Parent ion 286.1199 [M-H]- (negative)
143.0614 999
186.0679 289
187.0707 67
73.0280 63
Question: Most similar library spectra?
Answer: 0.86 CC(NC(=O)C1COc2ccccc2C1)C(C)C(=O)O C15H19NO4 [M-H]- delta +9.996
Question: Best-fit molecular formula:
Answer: C15H17N3O3
Question: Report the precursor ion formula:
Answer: C15H16N3O3-
Question: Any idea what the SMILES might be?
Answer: CC(NC(=O)c1ccc(-n2ccnc2)cc1)C(C)C(=O)O
Question: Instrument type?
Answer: Bruker timsTOF Pro 2
Question: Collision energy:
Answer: 40 eV
Question: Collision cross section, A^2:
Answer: 174.7
